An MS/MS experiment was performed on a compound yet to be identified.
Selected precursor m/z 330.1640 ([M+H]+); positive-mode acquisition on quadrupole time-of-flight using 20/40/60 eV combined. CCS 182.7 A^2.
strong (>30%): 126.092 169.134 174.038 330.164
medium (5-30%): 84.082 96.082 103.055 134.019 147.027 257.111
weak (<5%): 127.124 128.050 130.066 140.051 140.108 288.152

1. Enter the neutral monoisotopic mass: 329.1562
2. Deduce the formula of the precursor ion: C18H24N3OS+
3. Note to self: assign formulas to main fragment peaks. 288.152 C16H22N3S+; 257.111 C15H17N2S+; 174.038 C10H8NS+; 169.134 C9H17N2O+; 126.092 C7H12NO+; 96.082 C6H10N+; 84.082 C5H10N+
4. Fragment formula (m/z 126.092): C7H12NO+
5. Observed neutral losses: C2H2O (ketene) to 288.152
6. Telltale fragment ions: 84.082 = tetrahydropyridinium (piperidine type)
7. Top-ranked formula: C18H23N3OS
8. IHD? 9
9. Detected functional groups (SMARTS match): amide; tertiary amine; benzene ring; piperidine; thiazole
10. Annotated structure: CC(=O)N(C)C1CCN(Cc2ncc(-c3ccccc3)s2)CC1
